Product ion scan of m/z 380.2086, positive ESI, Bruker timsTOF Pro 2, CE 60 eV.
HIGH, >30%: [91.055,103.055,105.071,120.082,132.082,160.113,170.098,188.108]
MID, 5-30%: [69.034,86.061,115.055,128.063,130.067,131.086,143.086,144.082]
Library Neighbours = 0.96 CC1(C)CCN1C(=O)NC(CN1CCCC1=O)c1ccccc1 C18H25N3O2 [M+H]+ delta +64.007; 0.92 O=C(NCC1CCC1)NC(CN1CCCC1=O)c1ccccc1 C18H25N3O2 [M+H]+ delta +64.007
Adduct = [M+H]+
Candidate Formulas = C21H25N5O2 (+1.3 ppm), C13H30ClN9S (-5.3 ppm), C15H29F4NO5 (+8.3 ppm); 43 CHNOPSFCl formulas within 10 ppm
Formula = C21H25N5O2
Diagnostic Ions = 91.055 = benzyl/tropylium
Groups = lactam; secondary amine; benzene ring; pyrazole
Name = 1-[2-({[3-(1,5-dimethyl-1H-pyrazol-4-yl)-1,2-oxazol-5-yl]methyl}amino)-2-phenylethyl]pyrrolidin-2-one
Smiles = Cc1c(-c2cc(CNC(CN3CCCC3=O)c3ccccc3)on2)cnn1C
